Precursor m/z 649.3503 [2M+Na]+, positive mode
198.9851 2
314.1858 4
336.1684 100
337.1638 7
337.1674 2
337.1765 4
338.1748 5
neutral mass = 313.1790
formula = C18H23N3O2
fragments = 336.1684 C18H23N3NaO2+
groups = amide; methoxy; benzene ring; pyrazole
smiles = COc1cccc(C(C)C(=O)N2Cc3cn[nH]c3C(C)(C)C2)c1
instrument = Bruker timsTOF Pro 2
collision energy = 20/40/60 eV combined
ccs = 253.8
